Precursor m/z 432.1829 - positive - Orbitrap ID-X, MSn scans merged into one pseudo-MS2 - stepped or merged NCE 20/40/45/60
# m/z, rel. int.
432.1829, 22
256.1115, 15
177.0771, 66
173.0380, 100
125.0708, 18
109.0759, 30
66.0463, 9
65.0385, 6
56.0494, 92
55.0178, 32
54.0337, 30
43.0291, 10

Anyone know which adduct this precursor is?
[M+H]+
Elemental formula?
C19H25N7O3S
Structure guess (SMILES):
c1(S(=O)(=O)N2CCC(COc3ccc4nnc(C5CC5)n4n3)C2)c(C)nn(C)c1C
